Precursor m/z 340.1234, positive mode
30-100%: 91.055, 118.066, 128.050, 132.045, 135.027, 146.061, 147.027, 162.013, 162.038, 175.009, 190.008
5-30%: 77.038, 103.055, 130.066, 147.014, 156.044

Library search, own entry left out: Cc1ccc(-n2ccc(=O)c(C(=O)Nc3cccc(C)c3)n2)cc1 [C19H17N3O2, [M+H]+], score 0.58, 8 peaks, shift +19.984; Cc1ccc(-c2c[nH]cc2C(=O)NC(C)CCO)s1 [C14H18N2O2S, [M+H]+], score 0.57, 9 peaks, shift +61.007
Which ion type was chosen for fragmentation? [M+H]+
Determine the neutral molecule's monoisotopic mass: 339.1154
State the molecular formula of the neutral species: C17H17N5OS
Fragment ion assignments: 190.008 C8H4N3OS+; 175.009 C7H3N4S+; 162.013 C7H4N3S+
Which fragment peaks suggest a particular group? 91.055 = benzyl/tropylium, 77.038 = phenyl
Assigned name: N-{3-[(dimethylamino)methyl]phenyl}-2-(pyrazin-2-yl)-1,3-thiazole-4-carboxamide
Best-matching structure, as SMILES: CN(C)Cc1cccc(NC(=O)c2csc(-c3cnccn3)n2)c1
Instrument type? Bruker timsTOF Pro 2
Energy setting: 60 eV
CCS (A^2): 191.0
